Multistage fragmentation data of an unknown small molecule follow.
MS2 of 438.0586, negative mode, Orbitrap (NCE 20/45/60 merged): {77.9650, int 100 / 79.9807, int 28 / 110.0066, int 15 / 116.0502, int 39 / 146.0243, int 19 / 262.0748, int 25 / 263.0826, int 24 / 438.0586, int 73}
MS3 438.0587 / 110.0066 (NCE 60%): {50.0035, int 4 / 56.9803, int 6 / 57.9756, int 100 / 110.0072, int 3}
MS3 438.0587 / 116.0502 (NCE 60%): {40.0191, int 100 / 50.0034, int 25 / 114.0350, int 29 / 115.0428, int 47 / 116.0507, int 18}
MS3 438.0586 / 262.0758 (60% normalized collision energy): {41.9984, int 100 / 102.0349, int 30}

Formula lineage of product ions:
C21H16N3O4S2-, minus C16H12N2O4S gives C5H4NS-
C21H16N3O4S2-, minus C13H10N2O4S2 gives C8H6N-
C21H16N3O4S2-, minus C5H6NO2S2 gives C16H10N2O2-
- What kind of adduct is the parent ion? [M-H]-
- What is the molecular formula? C21H17N3O4S2
- Enter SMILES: c1ccc(C(=O)NCc2ccc(S(N)(=O)=O)s2)c(-c2ncc(-c3ccccc3)o2)c1
